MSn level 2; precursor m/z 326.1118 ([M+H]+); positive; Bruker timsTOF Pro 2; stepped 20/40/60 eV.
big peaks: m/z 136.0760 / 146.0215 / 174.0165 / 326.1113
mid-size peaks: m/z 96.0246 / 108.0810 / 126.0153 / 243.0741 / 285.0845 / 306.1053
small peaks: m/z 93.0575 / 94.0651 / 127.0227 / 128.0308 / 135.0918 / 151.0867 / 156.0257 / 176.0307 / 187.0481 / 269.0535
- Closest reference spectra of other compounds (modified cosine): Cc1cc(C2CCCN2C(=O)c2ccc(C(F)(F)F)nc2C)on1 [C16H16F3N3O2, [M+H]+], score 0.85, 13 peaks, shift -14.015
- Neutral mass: 325.1038
- Candidate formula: C15H14F3N3O2
- Give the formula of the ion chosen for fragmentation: C15H15F3N3O2+
- IHD? 9
- SMILES: Cc1cc(C2CCCN2C(=O)c2ccc(C(F)(F)F)nc2)on1
